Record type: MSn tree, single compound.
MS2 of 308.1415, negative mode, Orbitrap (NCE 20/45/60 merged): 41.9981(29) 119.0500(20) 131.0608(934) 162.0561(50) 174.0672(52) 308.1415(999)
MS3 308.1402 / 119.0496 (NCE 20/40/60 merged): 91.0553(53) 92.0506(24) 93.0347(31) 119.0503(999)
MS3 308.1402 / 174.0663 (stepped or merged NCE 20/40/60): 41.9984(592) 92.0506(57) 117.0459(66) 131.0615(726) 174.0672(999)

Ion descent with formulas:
C18H18N3O2-, minus C10H11N3O gives C8H7O-
C18H18N3O2-, minus C9H10O gives C9H8N3O-
{"adduct": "[M-H]-", "formula": "C18H19N3O2", "smiles": "COc1cccc(CCNC(=O)Nc2c[nH]c3ccccc23)c1"}
